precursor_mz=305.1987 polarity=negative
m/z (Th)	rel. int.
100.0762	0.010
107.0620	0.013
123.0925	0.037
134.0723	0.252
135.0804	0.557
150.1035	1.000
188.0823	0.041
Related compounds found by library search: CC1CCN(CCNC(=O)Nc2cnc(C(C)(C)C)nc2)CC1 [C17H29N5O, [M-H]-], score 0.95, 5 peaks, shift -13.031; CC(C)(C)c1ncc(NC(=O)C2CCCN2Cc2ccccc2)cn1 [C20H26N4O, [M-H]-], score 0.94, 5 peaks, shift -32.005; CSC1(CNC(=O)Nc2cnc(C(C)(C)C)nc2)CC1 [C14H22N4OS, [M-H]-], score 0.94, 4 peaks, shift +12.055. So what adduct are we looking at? [M-H]-. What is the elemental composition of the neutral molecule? C16H26N4O2. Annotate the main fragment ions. 188.0823 C10H10N3O-; 150.1035 C8H12N3-; 134.0723 C7H8N3-; 123.0925 C7H11N2-. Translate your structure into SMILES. CC(C)(C)C(=O)NCCC(=O)Nc1cnc(C(C)(C)C)nc1. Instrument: Bruker timsTOF Pro 2. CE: 60 eV. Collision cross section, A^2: 186.5.
